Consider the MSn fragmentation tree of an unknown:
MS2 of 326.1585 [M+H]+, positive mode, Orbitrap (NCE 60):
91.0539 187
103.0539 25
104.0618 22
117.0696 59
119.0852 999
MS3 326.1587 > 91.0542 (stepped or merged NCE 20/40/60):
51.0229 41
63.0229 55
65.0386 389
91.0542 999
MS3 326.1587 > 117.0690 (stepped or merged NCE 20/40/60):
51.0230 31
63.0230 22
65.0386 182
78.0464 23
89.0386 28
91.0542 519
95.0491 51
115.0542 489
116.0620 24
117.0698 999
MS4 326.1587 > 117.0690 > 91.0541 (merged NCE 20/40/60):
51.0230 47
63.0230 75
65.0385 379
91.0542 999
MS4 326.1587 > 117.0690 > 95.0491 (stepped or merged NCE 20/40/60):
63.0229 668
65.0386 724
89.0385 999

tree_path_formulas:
C15H19F3N5+ -(C8H12F3N5)-> C7H7+
C15H19F3N5+ -(C6H10F3N5)-> C9H9+ -(C2H2)-> C7H7+
{"formula": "C15H18F3N5", "smiles": "Cc1cccc(C)c1Cn1nnc(C2(C(F)(F)F)CCCN2)n1"}
